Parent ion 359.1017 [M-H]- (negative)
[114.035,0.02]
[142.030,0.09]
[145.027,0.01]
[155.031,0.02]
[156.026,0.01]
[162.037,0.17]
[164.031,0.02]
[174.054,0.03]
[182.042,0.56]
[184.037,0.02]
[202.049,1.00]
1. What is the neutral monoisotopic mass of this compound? 360.1086
2. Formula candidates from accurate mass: C19H15F3N2O2 (+1.1 ppm), C11H23Cl2FN6S (+6.6 ppm), C10H19ClF2N6O4 (-9.6 ppm); 111 CHNOPSFCl formulas within 10 ppm
3. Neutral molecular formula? C19H15F3N2O2
4. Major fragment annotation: 202.049 C9H7F3NO-, 182.042 C9H6F2NO-, 174.054 C8H7F3N-, 162.037 C9H5FNO-, 142.030 C9H4NO-
5. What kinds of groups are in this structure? amide, benzene ring, indole, trifluoromethyl
6. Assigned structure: C1COc2ccc(C(F)(F)F)cc2N1C(=O)Cc1c[nH]c2ccccc12
7. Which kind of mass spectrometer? Bruker timsTOF Pro 2
8. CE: 40 eV
9. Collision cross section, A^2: 177.4
